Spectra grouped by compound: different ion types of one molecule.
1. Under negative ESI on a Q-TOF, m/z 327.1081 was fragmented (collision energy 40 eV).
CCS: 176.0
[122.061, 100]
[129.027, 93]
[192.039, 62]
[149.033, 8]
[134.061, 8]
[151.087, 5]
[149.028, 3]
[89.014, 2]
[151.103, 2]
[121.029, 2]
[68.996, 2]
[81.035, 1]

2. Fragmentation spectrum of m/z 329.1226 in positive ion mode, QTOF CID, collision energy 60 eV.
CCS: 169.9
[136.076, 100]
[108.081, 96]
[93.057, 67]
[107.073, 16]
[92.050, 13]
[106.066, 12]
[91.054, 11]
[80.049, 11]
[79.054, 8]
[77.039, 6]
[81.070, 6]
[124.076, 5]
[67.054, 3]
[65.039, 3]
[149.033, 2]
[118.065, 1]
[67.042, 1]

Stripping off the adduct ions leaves 328.1154 from 327.1081 as [M-H]-, 328.1153 from 329.1226 as [M+H]+.
{"formula": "C14H15F3N4O2", "fragments": "from the [M-H]- precursor, 192.039 C6H5F3N3O-, 149.033 C5H4F3N2-, 134.061 C8H8NO-, 129.027 C5H3F2N2-, 122.061 C7H8NO-", "smiles": "Cc1cc(C)c(CNC(=O)Cn2ccc(C(F)(F)F)n2)c(=O)[nH]1"}
